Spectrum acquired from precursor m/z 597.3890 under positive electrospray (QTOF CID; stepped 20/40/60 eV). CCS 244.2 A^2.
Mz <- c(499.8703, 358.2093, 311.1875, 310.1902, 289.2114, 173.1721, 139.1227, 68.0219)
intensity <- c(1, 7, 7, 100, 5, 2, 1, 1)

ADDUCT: [2M+Na]+
FORMULA: C17H25N3O
SMILES: CN1CCC2C(CCCN2C(=O)CCc2ccncc2)C1
